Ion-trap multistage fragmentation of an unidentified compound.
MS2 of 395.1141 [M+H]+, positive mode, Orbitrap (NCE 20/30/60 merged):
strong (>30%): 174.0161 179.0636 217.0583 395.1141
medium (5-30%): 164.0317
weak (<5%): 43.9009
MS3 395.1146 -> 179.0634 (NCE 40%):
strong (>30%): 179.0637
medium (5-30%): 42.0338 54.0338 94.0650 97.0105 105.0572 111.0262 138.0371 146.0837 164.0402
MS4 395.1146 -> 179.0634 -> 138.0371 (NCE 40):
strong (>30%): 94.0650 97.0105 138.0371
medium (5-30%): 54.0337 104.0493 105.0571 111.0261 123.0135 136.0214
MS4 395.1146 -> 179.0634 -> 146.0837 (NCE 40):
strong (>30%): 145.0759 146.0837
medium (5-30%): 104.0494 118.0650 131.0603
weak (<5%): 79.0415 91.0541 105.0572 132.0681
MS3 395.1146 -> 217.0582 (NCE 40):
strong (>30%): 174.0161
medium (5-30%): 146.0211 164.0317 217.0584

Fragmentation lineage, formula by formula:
C18H18F3N4OS+ -(C9H7F3N2O)-> C9H11N2S+ -(C2H3N)-> C7H8NS+
C18H18F3N4OS+ -(C9H7F3N2O)-> C9H11N2S+ -(HS)-> C9H10N2+
C18H18F3N4OS+ -(C9H10N2S)-> C9H8F3N2O+
FORMULA	C18H17F3N4OS
SMILES	Cc1nn(CCNC(=O)c2ccc(C(F)(F)F)nc2)c(C)c1-c1ccsc1
